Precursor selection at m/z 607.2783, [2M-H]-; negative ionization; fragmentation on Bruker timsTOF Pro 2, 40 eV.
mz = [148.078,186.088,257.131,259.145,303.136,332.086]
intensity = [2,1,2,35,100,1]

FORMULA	C16H20N2O4
SMILES	CN(C)C(=O)c1ccc(C(=O)NC2(C(=O)O)CCCC2)cc1
